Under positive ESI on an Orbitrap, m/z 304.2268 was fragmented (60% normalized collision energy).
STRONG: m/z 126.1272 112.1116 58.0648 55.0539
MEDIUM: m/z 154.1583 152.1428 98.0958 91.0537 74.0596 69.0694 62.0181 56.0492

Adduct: [M+H]+
Precursor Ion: C19H30NO2+
Fragments: 126.1272 C8H16N+; 112.1116 C7H14N+; 58.0648 C3H8N+; 56.0492 C3H6N+; 55.0539 C4H7+
Formula: C19H29NO2
Rdbe: 6
Groups: alcohol; tertiary amine; benzene ring; piperidine
Smiles: c1(OCC(O)CN2C(C)CCCC2C)ccccc1CC=C
